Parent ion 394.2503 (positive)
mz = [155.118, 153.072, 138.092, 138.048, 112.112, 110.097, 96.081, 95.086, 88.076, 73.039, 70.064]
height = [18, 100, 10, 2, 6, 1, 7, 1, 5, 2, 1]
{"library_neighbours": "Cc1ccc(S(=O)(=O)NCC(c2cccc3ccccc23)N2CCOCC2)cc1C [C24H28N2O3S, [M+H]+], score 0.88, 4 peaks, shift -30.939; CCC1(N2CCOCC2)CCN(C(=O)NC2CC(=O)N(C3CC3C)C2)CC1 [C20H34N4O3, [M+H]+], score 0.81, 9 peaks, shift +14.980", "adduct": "[M+H]+", "formula": "C21H32FN3O3", "rdbe": "7", "groups": "methoxy, tertiary amine, urea, benzene ring, piperidine, morpholine, aryl fluoride", "smiles": "C(=O)(NC(C)c1ccc(OC)c(F)c1)N1CCC(CC)(N2CCOCC2)CC1", "name": "4-ethyl-N-[1-(3-fluoro-4-methoxyphenyl)ethyl]-4-(morpholin-4-yl)piperidine-1-carboxamide", "instrument": "Bruker timsTOF Pro 2", "collision_energy": "40 eV", "ccs": "186.4"}
